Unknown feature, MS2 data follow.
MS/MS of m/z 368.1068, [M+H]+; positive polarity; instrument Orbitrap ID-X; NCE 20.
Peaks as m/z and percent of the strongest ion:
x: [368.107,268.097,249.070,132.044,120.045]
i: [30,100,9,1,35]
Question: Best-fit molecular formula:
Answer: C19H17N3O3S
Question: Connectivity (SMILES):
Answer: COc1cccc(C=Nc2ccccc2C(=O)Nc2nccs2)c1OC
Question: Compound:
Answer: 2-[(2,3-dimethoxybenzylidene)amino]-N-(1,3-thiazol-2-yl)benzamide
